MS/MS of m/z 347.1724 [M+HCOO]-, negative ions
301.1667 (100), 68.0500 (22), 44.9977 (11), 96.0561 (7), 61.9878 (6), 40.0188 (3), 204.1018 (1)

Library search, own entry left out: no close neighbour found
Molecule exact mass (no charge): 302.1743
Formula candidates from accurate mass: C16H22N4O2 (-0.3 ppm), C13H23FN4O3 (-4.0 ppm), C15H26O6 (+4.2 ppm); 11 CHNOPSFCl formulas within 5 ppm
What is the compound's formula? C16H22N4O2
What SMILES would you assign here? CCn1nncc1C(=O)NC(C)c1ccc(OC(C)C)cc1
Instrument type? Orbitrap ID-X
CE: stepped or merged NCE 15/20/60
